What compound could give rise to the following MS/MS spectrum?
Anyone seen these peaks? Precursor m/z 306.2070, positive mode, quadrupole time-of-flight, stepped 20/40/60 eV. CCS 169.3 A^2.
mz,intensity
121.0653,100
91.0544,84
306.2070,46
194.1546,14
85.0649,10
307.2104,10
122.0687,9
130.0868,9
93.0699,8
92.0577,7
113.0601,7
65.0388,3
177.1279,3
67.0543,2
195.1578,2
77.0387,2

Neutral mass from [M+H]+: 306.2070 - 1.0073 = 305.1997 Da.
The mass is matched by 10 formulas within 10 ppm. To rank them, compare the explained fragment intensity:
C18H27NO3 +2.1 ppm, 90%
C16H24FN5 -6.1 ppm, 37%
C11H24FN7O2 +7.1 ppm, 21%
C12H28N5O2P +5.4 ppm, 19%
C13H25F2N5O -9.8 ppm, 14%
Result: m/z 130.0868 explained (C6H12NO2+, C18H27NO3); not explained (C16H24FN5).
The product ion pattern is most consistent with C18H27NO3 (mass error +2.1 ppm, RDBE 6).
Fragment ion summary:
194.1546 C12H20NO+, loss of C6H8O2
177.1279 C12H17O+, loss of C6H11NO2
130.0868 C6H12NO2+, loss of C12H16O
121.0653 C8H9O+, loss of C10H19NO2
113.0601 C6H9O2+, loss of C12H19NO
93.0699 C7H9+, loss of C11H19NO3
91.0544 C7H7+, loss of C11H21NO3; benzyl/tropylium
85.0649 C5H9O+, loss of C13H19NO2
65.0388 C5H5+, loss of C13H23NO3
Parts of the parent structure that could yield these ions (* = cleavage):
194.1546 *NC(Cc1ccccc1OC)C(C)C
177.1279 *C(Cc1ccccc1OC)C(C)C
130.0868 *NC(=O)C1CCOCC1
121.0653 *Cc1ccccc1OC
The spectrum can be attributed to N-[1-(2-methoxyphenyl)-3-methylbutan-2-yl]oxane-4-carboxamide, C18H27NO3, COc1ccccc1CC(NC(=O)C1CCOCC1)C(C)C.
